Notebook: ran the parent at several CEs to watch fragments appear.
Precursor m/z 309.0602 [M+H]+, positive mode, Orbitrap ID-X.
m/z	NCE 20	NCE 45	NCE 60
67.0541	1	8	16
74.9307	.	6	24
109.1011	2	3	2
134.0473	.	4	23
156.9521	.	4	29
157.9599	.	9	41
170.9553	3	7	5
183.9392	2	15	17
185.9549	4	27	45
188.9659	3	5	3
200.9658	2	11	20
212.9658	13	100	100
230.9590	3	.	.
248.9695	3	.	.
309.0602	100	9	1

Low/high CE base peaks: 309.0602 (C14H18BrN2O+) / 212.9658 (C7H6BrN2O+).
{"fragments": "212.9658 C7H6BrN2O+; 200.9658 C6H6BrN2O+; 185.9549 C6H5BrNO+; 183.9392 C6H3BrNO+; 157.9599 C5H5BrN+; 156.9521 C5H4BrN+; 134.0473 C7H6N2O+; 67.0541 C5H7+", "formula": "C14H17BrN2O", "smiles": "O=C(NCCC1=CCCCC1)c1cncc(Br)c1"}
